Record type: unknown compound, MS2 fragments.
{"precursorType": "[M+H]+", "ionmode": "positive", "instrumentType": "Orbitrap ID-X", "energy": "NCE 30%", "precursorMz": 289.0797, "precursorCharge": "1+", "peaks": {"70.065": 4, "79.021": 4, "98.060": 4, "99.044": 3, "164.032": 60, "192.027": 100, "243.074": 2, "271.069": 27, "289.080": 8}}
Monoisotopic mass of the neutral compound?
288.0722
Which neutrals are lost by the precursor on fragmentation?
H2O (water) to 271.069
Diagnostic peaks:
70.065 = pyrrolinium (proline/pyrrolidine immonium)
What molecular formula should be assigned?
C12H11F3N2O3
Functional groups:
carboxylic acid; amide; pyridine; pyrrolidine; trifluoromethyl
Predicted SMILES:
O=C(O)C1CCN(C(=O)c2ccc(C(F)(F)F)cn2)C1
